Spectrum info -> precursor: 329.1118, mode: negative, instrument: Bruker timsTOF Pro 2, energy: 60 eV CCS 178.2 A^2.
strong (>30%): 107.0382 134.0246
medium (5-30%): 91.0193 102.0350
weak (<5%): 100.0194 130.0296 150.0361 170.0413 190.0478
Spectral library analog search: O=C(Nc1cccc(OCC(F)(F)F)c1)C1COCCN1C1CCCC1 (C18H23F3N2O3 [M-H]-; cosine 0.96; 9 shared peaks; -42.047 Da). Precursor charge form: [M-H]-. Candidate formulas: C21H18N2S (0.0 ppm), C15H17F3N2O3 (-0.2 ppm), C10H18N8O3S (-9.6 ppm); 65 CHNOPSFCl formulas within 10 ppm. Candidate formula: C15H17F3N2O3. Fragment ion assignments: 150.0361 C8H5FNO-; 134.0246 C7H4NO2-; 130.0296 C8H4NO-; 107.0382 C6H5NO-; 102.0350 C7H4N-; 91.0193 C6H3O-. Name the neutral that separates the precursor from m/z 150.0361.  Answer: C7H11F2NO2. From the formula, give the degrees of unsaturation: 7. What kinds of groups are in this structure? amide; lactam; benzene ring; trifluoromethyl. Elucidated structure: CN1C(=O)CCCC1C(=O)Nc1cccc(OCC(F)(F)F)c1.
